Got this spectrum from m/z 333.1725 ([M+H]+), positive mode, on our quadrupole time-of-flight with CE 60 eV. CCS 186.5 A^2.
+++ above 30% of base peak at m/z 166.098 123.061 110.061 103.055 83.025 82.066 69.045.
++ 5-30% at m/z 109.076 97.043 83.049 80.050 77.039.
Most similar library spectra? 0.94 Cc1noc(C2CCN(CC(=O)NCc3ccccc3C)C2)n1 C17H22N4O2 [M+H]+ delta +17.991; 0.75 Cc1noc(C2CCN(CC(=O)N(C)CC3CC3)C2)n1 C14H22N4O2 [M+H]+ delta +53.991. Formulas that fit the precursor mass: C10H21FN10S (-1.0 ppm), C17H21FN4O2 (+1.1 ppm), C19H24O5 (+8.6 ppm); 41 CHNOPSFCl formulas within 10 ppm. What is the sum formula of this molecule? C17H21FN4O2. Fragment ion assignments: 123.061 C8H8F+; 109.076 C6H9N2+; 97.043 C6H6F+; 83.049 C5H7O+; 82.066 C5H8N+; 77.039 C6H5+; 69.045 C3H5N2+. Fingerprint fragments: 77.039 = phenyl. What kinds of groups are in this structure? amide, tertiary amine, benzene ring, pyrrolidine, aryl fluoride. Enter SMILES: Cc1noc(C2CCN(CC(=O)NCc3ccc(C)c(F)c3)C2)n1.
